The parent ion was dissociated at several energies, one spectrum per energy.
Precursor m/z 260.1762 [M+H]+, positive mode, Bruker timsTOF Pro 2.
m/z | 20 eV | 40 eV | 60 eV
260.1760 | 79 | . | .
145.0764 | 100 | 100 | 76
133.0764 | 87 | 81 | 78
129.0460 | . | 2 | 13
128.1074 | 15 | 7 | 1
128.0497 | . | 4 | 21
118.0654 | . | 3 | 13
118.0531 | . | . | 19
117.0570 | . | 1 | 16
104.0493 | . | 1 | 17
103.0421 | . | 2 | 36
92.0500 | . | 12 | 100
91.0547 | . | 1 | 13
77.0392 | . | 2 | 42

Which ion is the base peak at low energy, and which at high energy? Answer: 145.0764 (C9H9N2+) and 92.0500 (C6H6N+), respectively.
MS2 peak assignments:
145.0764 C9H9N2+; 133.0764 C8H9N2+; 129.0460 C8H5N2+; 128.1074 C7H14NO+; 128.0497 C9H6N+; 118.0531 C7H6N2+; 92.0500 C6H6N+; 77.0392 C6H5+
Formula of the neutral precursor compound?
C15H21N3O
Structure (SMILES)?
CC(NCc1nc2ccccc2n1C)C1CCCO1
